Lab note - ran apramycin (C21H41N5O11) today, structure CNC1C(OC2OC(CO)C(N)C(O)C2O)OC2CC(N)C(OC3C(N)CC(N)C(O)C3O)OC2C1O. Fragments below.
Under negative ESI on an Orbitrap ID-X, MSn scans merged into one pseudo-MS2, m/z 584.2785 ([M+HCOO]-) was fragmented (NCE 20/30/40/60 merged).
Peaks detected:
[538.2707,1000] C21H40N5O11-
[215.1028,189] C9H15N2O4-
[197.0926,110] C9H13N2O3-
[178.0715,188] C6H12NO5-
[160.0610,160] C6H10NO4-
[100.0402,195] C4H6NO2-
[88.0402,139] C3H6NO2-
[44.9977,123] CHO2-
